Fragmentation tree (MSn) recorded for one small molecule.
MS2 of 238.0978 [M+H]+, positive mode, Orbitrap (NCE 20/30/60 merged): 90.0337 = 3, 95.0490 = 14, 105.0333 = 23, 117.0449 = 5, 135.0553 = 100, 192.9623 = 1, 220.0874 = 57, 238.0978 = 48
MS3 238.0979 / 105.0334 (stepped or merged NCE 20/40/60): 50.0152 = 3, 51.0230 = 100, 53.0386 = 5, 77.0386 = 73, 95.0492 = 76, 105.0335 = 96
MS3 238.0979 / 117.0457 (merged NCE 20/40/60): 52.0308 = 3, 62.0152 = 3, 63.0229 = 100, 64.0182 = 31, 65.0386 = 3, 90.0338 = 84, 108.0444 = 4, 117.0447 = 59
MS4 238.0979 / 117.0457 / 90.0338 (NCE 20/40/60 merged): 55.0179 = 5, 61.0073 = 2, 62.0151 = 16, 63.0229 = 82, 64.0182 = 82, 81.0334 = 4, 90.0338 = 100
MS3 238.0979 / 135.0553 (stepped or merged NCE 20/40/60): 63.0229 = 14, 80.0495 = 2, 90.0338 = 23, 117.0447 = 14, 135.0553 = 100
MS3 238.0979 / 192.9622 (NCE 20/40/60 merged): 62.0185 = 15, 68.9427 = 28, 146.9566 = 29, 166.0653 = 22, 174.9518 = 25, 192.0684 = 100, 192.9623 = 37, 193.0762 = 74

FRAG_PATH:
C14H12N3O+, minus C7H7N3 gives C7H5O+
C14H12N3O+, minus C7H7NO gives C7H5N2+, minus CHN gives C6H4N+
Suggest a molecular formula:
C14H11N3O
Proposed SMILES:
O=C(Nc1cc2cc[nH]c2cn1)c1ccccc1
Structure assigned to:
OAC1
